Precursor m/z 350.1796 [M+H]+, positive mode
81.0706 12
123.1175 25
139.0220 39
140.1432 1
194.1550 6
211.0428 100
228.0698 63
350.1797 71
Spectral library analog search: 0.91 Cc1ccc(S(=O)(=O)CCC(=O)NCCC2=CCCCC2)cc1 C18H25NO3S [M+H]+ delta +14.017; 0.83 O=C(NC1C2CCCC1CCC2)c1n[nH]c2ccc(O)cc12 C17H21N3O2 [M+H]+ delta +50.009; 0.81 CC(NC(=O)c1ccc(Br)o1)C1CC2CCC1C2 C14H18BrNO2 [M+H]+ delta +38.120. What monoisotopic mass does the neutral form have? 349.1712. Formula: C19H27NO3S. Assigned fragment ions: 228.0698 C10H14NO3S+, 211.0428 C10H11O3S+, 194.1550 C12H20NO+, 139.0220 C7H7OS+, 123.1175 C9H15+, 81.0706 C6H9+. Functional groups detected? amide; sulfone; benzene ring. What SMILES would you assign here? Cc1ccc(S(=O)(=O)CCC(=O)NC(C)C2CC3CCC2C3)cc1. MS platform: Bruker timsTOF Pro 2. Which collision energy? 20 eV.
